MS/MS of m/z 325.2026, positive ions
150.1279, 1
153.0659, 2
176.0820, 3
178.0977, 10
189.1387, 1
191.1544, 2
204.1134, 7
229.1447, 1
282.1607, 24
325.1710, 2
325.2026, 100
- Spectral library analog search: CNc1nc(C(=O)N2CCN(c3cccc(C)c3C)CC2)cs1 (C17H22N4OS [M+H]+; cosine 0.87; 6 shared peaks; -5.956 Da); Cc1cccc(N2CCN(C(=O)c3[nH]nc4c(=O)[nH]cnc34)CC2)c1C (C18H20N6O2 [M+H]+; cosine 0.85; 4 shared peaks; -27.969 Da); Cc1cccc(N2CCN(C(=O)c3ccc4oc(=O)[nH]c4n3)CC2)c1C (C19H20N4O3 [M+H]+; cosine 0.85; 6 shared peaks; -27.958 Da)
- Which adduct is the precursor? [M+H]+
- If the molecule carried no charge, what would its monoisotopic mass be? 324.1950
- Neutral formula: C19H24N4O
- Identify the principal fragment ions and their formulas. 282.1607 C17H20N3O+; 204.1134 C11H14N3O+; 178.0977 C9H12N3O+; 176.0820 C9H10N3O+
- What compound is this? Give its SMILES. C1CN(c2cccc(C)c2C)CCN1C(=O)c1cc(C2CC2)[nH]n1
- Name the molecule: 1-(3-CYCLOPROPYL-1H-PYRAZOLE-5-CARBONYL)-4-(2,3-DIMETHYLPHENYL)PIPERAZINE
- MS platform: Orbitrap ID-X
- CE: 20% (normalized)
